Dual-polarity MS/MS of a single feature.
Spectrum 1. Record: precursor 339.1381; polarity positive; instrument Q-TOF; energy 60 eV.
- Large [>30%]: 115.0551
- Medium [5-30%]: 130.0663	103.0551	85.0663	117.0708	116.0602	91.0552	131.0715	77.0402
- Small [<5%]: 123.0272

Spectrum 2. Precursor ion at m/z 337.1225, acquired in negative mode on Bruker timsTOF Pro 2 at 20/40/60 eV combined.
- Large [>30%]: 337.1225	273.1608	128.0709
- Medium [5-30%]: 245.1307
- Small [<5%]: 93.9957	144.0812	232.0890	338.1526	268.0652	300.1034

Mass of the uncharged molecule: 338.1308 from 339.1381 as [M+H]+; 338.1298 from 337.1225 as [M-H]-.
- Which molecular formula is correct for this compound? C16H22N2O4S
- Major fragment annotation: from the [M+H]+ precursor, 130.0663 C9H8N+; 117.0708 C9H9+; 115.0551 C9H7+; 103.0551 C8H7+; 85.0663 C5H9O+
- What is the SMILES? CNS(=O)(=O)c1cccc2c1CCN(C(=O)C1OCCC1C)C2
